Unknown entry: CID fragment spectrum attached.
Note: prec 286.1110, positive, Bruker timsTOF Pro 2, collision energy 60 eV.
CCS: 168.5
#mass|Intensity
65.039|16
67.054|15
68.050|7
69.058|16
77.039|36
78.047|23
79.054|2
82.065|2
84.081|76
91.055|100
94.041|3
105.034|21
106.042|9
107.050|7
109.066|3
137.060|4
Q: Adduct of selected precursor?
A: [M+H]+
Q: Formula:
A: C13H19NO4S
Q: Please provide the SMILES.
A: COc1ccc(S(=O)(=O)NCC2CCCO2)cc1C
